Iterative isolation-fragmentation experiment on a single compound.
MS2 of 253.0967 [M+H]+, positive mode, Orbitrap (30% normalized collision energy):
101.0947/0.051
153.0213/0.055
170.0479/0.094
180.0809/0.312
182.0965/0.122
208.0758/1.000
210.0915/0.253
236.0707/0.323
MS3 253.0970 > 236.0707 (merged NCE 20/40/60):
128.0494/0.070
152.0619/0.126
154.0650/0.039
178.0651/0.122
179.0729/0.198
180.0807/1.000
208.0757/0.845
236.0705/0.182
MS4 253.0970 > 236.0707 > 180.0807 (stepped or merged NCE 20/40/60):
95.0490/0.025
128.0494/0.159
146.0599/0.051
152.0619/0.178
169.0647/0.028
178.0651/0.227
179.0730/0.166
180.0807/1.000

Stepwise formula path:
C15H13N2O2+ -(H3N)-> C15H10NO2+ -(C2O2)-> C13H10N+
- Identify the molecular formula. C15H12N2O2
- So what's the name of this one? Oxcarbazepine
- Putative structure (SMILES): NC(=O)N1c2ccccc2CC(=O)c2ccccc21
